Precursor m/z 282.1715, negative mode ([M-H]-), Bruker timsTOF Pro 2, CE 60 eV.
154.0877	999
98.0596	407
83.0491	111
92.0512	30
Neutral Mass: 283.1784
Formula: C15H25NO4
Smiles: CCC(CC)(CNC(=O)C12CCCC1OCC2)C(=O)O
